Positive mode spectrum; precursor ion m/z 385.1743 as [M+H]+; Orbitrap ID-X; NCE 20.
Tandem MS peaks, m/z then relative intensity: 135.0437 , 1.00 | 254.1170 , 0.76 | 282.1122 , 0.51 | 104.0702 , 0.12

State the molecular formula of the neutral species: C21H24N2O5
Identify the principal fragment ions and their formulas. 282.1122 C17H16NO3+; 254.1170 C16H16NO2+; 135.0437 C8H7O2+; 104.0702 C4H10NO2+
Structural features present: ester, amide, methoxy, benzene ring
Best-matching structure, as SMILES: COC(=O)CCNC(=O)C(Cc1ccccc1)NC(=O)c1ccc(OC)cc1
